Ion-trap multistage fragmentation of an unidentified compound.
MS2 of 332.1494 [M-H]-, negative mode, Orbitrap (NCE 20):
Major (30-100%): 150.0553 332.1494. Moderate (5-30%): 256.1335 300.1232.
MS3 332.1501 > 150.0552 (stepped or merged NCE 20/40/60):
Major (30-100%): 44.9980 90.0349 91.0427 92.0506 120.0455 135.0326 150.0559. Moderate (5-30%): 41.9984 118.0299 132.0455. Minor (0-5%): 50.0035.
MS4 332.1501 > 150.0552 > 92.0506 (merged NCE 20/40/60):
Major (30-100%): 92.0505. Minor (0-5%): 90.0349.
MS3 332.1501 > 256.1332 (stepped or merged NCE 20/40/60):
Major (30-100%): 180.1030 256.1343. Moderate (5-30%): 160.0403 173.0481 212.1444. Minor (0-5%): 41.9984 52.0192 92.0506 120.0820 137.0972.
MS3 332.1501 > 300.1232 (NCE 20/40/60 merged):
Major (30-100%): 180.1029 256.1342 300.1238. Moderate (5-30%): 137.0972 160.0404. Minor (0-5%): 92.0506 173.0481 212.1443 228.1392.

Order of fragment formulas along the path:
C18H22NO5- -(C10H14O3)-> C8H8NO2- -(C2H2O2)-> C6H6N-
C18H22NO5- -(C2H4O3)-> C16H18NO2-
C18H22NO5- -(CH4O)-> C17H18NO4-
FORMULA: C18H23NO5
NAME: Benzoic acid, 2-[(3-carboxy-2,2,3-trimethylcyclopentanecarbonyl)amino]-, methyl ester
SMILES: COC(=O)c1ccccc1NC(=O)C1CCC(C)(C(=O)O)C1(C)C
